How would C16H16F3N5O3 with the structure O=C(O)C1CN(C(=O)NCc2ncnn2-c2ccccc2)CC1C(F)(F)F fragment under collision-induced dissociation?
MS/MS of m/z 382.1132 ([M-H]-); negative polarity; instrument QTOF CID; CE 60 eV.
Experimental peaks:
85.010 24
94.030 27
109.027 26
114.036 100
118.048 65
142.031 42
162.038 39
182.044 33
